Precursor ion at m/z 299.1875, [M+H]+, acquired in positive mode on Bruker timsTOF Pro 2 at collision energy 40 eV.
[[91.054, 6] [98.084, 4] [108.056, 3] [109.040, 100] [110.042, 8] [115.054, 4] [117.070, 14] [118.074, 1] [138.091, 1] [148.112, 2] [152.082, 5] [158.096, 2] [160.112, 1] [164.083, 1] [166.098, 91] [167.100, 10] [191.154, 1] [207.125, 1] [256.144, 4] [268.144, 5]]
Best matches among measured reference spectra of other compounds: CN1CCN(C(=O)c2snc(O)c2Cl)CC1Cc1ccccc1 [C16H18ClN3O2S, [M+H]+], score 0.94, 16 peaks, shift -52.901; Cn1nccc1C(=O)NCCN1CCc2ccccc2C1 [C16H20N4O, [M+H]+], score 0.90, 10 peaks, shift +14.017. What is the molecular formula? C17H22N4O. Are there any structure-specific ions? 91.054 = benzyl/tropylium. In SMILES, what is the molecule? Cc1cc(C(=O)N2CCN(C)C(Cc3ccccc3)C2)n[nH]1.
